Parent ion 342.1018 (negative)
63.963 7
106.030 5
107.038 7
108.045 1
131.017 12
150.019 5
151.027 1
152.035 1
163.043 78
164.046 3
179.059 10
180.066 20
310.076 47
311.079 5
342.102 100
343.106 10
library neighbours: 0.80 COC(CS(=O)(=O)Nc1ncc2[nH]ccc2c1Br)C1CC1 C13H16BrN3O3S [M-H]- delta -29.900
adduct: [M-H]-
formula: C15H21NO6S
smiles: N(c1ccc(C(=O)OCC)cc1O)S(=O)(=O)CC1(OC)CCC1
instrument: Bruker timsTOF Pro 2
collision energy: stepped 20/40/60 eV
ccs: 181.2
